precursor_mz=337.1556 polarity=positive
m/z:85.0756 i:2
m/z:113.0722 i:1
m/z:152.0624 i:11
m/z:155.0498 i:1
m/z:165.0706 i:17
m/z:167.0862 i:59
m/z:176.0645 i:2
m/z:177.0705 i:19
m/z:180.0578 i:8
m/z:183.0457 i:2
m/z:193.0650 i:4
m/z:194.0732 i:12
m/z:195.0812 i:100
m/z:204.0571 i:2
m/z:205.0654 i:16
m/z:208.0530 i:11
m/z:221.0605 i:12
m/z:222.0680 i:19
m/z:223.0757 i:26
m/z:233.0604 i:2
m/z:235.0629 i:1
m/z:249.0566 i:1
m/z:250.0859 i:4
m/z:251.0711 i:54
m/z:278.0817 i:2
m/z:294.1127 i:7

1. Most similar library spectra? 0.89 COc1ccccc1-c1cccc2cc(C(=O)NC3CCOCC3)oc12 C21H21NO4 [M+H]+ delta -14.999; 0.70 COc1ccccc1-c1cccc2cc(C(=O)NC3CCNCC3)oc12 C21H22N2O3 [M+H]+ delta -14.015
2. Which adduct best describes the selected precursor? [M+H]+
3. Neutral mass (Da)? 336.1474
4. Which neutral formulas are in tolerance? C13H25F4O3P (+1.7 ppm), C20H20N2O3 (+2.8 ppm), C12H21F5N2O3 (+3.2 ppm); 52 CHNOPSFCl formulas within 10 ppm
5. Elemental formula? C20H20N2O3
6. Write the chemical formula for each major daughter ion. 251.0711 C16H11O3+; 195.0812 C14H11O+; 167.0862 C13H11+
7. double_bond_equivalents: 12
8. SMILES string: c1(-c2cccc3cc(C(=O)N4CCNCC4)oc23)ccccc1OC
9. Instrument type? Bruker timsTOF Pro 2
10. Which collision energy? 40 eV
11. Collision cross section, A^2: 178.3
